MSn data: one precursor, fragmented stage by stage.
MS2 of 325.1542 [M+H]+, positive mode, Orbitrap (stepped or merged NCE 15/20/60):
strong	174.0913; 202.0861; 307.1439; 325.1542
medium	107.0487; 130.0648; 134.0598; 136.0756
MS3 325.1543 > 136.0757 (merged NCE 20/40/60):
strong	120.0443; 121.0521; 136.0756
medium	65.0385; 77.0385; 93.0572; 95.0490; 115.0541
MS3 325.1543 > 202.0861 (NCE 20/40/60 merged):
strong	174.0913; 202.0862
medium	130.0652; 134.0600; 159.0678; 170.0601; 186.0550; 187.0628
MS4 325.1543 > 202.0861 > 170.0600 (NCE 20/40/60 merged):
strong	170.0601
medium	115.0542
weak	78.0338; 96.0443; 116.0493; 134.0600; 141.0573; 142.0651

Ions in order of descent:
C19H21N2O3+ -(C11H11NO2)-> C8H10NO+
C19H21N2O3+ -(C7H9NO)-> C12H12NO2+ -(CH4O)-> C11H8NO+
formula	C19H20N2O3
smiles	COc1ccccc1NC1C=CC(=O)C1Nc1ccccc1OC
